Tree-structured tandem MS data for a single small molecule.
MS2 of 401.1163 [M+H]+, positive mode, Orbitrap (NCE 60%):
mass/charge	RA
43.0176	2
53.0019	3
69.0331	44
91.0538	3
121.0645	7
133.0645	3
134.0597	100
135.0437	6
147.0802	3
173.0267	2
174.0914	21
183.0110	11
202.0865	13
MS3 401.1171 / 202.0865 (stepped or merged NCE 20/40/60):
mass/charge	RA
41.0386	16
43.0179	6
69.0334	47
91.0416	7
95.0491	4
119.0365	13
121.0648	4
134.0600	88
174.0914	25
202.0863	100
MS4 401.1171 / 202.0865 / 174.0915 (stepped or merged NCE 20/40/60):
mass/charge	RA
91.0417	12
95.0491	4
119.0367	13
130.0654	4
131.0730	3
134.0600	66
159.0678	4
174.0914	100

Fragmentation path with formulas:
C20H21N2O5S+, minus C8H9NO3S gives C12H12NO2+, minus CO gives C11H12NO+
1. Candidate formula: C20H20N2O5S
2. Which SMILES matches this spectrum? COc1ccc(-c2nc(CCNC(=O)c3cccc(S(C)(=O)=O)c3)co2)cc1
